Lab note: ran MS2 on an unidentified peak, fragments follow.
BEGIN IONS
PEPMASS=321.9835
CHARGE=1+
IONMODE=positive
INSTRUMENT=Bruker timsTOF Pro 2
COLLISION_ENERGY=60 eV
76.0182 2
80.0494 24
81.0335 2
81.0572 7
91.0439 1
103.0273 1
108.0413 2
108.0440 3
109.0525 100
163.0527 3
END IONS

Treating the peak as [M+H]+ leaves a neutral of 321.9835 - 1.0073 = 320.9762 Da.
Elemental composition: C12H8BrN3O3, +4.1 ppm, RDBE 10.
Explained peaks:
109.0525 C6H7NO+, loss of C6H2BrN2O2
81.0572 C5H7N+, loss of C7H2BrN2O3
80.0494 C5H6N+, loss of C7H3BrN2O3
Which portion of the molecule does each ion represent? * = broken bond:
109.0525 *c1ccn(C)c(=O)c1
The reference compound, Cn1ccc(-c2nc(-c3ccc(Br)o3)no2)cc1=O, has the formula C12H8BrN3O3.
